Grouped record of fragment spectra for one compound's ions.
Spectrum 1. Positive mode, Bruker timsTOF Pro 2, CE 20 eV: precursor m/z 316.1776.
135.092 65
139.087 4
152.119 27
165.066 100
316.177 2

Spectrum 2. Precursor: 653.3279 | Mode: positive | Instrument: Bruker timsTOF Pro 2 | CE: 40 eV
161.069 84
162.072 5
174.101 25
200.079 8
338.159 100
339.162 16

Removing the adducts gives 315.1703 from 316.1776 as [M+H]+; 315.1693 from 653.3279 as [2M+Na]+.
{"formula": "C16H21N5O2", "fragments": "from the [2M+Na]+ precursor, 338.159 C16H21N5NaO2+; 200.079 C9H11N3NaO+; 174.101 C8H13N3Na+; 161.069 C7H10N2NaO+", "smiles": "COc1ccc(C)nc1NC(=O)NCc1cc(C2CC2)n(C)n1"}
